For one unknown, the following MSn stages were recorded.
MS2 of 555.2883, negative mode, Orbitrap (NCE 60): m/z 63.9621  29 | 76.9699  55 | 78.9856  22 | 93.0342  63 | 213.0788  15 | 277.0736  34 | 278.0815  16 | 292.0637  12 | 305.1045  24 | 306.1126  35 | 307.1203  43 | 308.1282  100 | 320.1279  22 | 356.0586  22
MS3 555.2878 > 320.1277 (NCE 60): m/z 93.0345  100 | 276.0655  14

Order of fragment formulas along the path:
C31H43N2O5S- -(C11H25NO2S)-> C20H18NO3-
- Determine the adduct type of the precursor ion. [M-H]-
- MolecularFormula: C31H44N2O5S
- Report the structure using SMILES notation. CCCCc1oc2ccc(NS(C)(=O)=O)cc2c1C(=O)c1ccc(OCCCN(CCCC)CCCC)cc1
- Proper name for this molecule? Dronedarone
